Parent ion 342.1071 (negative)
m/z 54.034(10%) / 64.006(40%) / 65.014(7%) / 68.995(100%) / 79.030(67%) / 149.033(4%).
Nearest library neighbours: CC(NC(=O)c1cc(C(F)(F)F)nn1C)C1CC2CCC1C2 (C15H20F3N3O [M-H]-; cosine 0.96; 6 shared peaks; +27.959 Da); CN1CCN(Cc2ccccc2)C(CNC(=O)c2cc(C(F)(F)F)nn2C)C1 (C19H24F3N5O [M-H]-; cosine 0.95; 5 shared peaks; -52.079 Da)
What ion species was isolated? [M-H]-
Possible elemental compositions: C15H16F3N3O3 (0.0 ppm), C12H21Cl2F2N5 (+0.5 ppm), C13H18F5N3S (+0.6 ppm), C13H27ClNO3PS (+1.7 ppm), C18H18FN3OS (-3.2 ppm); 39 CHNOPSFCl formulas within 5 ppm
Chemical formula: C15H16F3N3O3
Formula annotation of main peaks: 149.033 C5H4F3N2-; 79.030 C4H3N2-; 68.995 CF3-
Putative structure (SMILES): COc1ccc(CNC(=O)c2cc(C(F)(F)F)nn2C)c(OC)c1
Instrument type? Orbitrap ID-X
Energy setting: NCE 60%
